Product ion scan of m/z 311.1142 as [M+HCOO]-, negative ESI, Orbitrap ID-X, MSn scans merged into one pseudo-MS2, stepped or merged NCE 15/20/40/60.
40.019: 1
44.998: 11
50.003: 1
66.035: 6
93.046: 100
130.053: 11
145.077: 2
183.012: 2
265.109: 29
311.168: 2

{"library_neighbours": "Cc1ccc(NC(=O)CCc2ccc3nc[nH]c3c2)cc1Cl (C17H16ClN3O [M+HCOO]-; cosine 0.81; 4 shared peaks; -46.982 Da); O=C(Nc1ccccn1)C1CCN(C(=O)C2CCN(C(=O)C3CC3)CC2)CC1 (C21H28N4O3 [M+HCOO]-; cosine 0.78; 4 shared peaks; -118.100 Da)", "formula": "C15H14N4O", "groups": "urea; benzene ring; pyridine; indole", "smiles": "Cn1ccc2cc(NC(=O)Nc3cccnc3)ccc21"}
